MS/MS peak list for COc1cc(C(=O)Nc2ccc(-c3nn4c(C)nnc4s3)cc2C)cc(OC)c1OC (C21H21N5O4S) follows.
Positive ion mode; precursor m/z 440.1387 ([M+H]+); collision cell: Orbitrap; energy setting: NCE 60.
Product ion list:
strong (>30%): 195.065 [C10H11O4+]
medium (5-30%): 79.054 109.064 [C7H9O+] 124.052 139.075 [C8H11O2+] 152.046 167.070 [C9H11O3+] 185.081
weak (<5%): 81.033 81.070 95.049 96.057 99.001 122.036 154.062 179.034 [C9H7O4+]
